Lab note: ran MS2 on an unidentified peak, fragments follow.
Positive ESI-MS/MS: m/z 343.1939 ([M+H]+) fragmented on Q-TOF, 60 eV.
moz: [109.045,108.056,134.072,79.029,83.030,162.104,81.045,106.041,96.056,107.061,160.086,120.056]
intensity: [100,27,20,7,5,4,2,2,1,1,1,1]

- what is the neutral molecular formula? C19H23FN4O
- Can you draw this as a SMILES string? CC(Cc1ccccc1F)C(=O)NC1CCN(c2ncccn2)CC1
